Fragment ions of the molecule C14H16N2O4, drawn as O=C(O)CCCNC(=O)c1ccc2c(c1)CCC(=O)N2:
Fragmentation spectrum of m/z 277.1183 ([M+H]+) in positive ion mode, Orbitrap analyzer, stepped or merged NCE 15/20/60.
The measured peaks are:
Peak: 86.0599 / 9 = C4H8NO+, Peak: 91.0538 / 6 = C7H7+, Peak: 104.0490 / 3 = C7H6N+, Peak: 117.0569 / 4 = C8H7N+, Peak: 118.0647 / 30 = C8H8N+, Peak: 146.0596 / 11 = C9H8NO+, Peak: 164.0702 / 8, Peak: 174.0550 / 100 = C10H8NO2+, Peak: 277.1186 / 6 = C14H17N2O4+
